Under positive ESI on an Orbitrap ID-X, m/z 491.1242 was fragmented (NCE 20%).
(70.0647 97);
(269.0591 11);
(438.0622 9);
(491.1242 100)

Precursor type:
[M+H]+
Chemical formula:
C24H21F3N2O4S
Main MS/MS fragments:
438.0622 C23H14F2NO4S+, 269.0591 C11H13N2O4S+, 70.0647 C4H8N+
Diagnostic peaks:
70.0647 = pyrrolinium (proline/pyrrolidine immonium)
SMILES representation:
O=C(Cn1cc(S(=O)(=O)N2CCCC2)ccc1=O)c1ccc(-c2cccc(C(F)(F)F)c2)cc1
Title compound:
TBOPP
